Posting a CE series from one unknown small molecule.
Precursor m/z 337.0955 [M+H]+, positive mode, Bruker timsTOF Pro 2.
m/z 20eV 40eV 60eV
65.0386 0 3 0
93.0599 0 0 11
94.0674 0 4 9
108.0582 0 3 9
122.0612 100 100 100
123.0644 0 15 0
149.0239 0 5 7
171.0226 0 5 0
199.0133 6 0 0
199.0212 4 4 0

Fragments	122.0612 C7H8NO+
Formula	C16H17ClN2O4
Smiles	COc1ccc(C(NC(=O)c2ccc(C)n2C)C(=O)O)cc1Cl
